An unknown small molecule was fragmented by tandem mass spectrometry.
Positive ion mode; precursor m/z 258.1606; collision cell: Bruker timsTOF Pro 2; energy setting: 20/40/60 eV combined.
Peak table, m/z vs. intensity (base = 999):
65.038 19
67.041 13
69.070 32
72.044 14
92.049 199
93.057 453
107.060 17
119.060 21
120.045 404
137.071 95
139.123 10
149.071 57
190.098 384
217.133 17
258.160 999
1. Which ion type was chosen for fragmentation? [M+H]+
2. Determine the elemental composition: C15H19N3O
3. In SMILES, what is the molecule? CC(C1CC1)N(CCC#N)C(=O)Cc1cccnc1
